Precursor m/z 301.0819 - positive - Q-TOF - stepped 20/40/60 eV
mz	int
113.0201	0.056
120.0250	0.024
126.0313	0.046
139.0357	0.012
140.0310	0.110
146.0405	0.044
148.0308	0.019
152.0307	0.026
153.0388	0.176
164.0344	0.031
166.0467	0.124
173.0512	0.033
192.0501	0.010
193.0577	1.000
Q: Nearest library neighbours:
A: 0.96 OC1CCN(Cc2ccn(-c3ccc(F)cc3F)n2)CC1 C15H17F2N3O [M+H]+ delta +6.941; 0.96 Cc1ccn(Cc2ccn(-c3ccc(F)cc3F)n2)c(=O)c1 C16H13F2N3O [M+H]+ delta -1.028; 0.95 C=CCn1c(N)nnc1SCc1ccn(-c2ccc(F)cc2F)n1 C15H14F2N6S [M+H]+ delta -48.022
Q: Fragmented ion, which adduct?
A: [M+H]+
Q: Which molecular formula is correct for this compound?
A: C13H14F2N2O2S
Q: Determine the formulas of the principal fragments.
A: 193.0577 C10H7F2N2+; 173.0512 C10H6FN2+; 146.0405 C9H5FN+; 113.0201 C6H3F2+
Q: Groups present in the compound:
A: methoxy, benzene ring, pyrazole, aryl fluoride
Q: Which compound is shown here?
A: 1-(2,4-difluorophenyl)-3-[(2-methoxyethanesulfinyl)methyl]-1H-pyrazole
Q: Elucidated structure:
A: COCCS(=O)Cc1ccn(-c2ccc(F)cc2F)n1
